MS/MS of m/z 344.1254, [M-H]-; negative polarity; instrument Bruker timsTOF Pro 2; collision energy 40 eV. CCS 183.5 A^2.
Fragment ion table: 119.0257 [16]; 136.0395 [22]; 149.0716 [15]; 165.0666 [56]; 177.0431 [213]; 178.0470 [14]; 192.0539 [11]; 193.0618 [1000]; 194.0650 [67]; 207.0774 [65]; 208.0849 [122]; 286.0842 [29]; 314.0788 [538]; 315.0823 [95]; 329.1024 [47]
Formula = C17H19N3O5
Smiles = COc1cc(NC(=O)c2cccnc2O)c(C(=O)N(C)C)cc1OC
